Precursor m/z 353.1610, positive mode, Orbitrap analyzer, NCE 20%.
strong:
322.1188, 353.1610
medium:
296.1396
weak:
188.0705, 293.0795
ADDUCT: [M+H]+
FORMULA: C19H20N4O3
FRAGMENTS: 322.1188 C18H16N3O3+; 296.1396 C17H18N3O2+
CLASS: Benzodiazepines
SMILES: CNC(=O)N1N=C(c2ccc(N)cc2)c2cc3c(cc2CC1C)OCO3
